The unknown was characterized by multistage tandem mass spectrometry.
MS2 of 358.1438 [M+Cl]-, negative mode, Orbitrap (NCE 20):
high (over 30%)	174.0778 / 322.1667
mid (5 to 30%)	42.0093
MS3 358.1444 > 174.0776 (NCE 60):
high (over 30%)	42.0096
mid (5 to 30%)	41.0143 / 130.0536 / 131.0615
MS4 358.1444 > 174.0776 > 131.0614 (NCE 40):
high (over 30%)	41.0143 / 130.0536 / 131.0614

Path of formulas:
C18H21ClN5O- -(C10H13ClO)-> C8H8N5- -(HN3)-> C8H7N2-
FORMULA	C18H21N5O
SMILES	Cc1ccc(-n2nnnc2NCC(O)c2cc(C)cc(C)c2)cc1
